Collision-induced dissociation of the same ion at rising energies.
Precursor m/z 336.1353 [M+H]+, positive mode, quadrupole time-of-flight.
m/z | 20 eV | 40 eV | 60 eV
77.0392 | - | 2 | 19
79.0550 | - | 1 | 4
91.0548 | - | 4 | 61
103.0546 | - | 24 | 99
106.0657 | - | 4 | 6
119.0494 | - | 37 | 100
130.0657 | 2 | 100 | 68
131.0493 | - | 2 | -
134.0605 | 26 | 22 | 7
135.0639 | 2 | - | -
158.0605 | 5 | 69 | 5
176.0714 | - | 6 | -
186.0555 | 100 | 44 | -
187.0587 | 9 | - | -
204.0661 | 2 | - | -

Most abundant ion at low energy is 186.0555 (C11H8NO2+); at high energy it is 119.0494 (C8H7O+).
- For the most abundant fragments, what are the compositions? 186.0555 C11H8NO2+; 158.0605 C10H8NO+; 134.0605 C8H8NO+; 130.0657 C9H8N+; 119.0494 C8H7O+; 91.0548 C7H7+; 77.0392 C6H5+
- Neutral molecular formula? C19H17N3O3
- Give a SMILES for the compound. Cc1ccc(-c2ocnc2C(=O)N(C)c2ccc(C(N)=O)cc2)cc1
